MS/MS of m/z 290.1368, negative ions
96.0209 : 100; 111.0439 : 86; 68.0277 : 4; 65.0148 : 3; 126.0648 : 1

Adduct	[M-H]-
Candidate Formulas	C12H17N7O2 (-1.0 ppm), C14H20F3NO2 (-1.8 ppm), C7H17F4N7O (+3.5 ppm), C20H18FN (+6.0 ppm), C10H22N5O3P (-6.7 ppm); 20 CHNOPSFCl formulas within 10 ppm
Formula	C12H17N7O2
Smiles	COc1cc(NC(=O)NC2CCCn3ncnc32)n(C)n1
Name	3-(3-methoxy-1-methyl-1H-pyrazol-5-yl)-1-{5H,6H,7H,8H-[1,2,4]triazolo[1,5-a]pyridin-8-yl}urea
Instrument	Bruker timsTOF Pro 2
Collision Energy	60 eV
Ccs	174.4
